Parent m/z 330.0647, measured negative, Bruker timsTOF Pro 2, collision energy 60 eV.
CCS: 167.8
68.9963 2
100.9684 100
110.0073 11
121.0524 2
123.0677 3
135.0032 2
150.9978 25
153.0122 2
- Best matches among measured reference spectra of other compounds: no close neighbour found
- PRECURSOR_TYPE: [M-H]-
- MONOISOTOPIC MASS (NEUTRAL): 331.0715
- Assigned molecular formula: C12H12F3N5OS
- Deduce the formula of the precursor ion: C12H11F3N5OS-
- Annotate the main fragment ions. 150.9978 C6H3N2OS-; 110.0073 C5H4NS-; 100.9684 CF3S-
- functional_groups: amide, thioether, pyridine, trifluoromethyl
- Enter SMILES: c1(SC(F)(F)F)ncccc1C(=O)NCCCc1nc[nH]n1
